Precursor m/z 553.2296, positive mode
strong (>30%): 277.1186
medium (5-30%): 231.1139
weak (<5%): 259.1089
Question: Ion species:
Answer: [2M+H]+
Question: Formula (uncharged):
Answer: C14H16N2O4
Question: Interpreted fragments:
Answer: 277.1186 C14H17N2O4+; 231.1139 C13H15N2O2+
Question: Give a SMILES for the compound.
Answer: O=C1CC(C(=O)NC(Cc2ccccc2)C(=O)O)CN1
Question: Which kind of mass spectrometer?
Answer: Bruker timsTOF Pro 2
Question: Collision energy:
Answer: 20 eV
Question: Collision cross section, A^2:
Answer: 225.1
